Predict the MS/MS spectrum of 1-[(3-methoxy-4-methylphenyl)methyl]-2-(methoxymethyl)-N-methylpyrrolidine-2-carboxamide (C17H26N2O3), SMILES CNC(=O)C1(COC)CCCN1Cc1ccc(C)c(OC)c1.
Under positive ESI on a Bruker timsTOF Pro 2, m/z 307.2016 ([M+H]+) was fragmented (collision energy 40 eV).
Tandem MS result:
{77.039, 32}
{79.054, 38}
{91.055, 31}
{103.055, 55}
{105.070, 113}
{114.092, 31}
{120.057, 77}
{135.081, 999}
CCS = 176.2
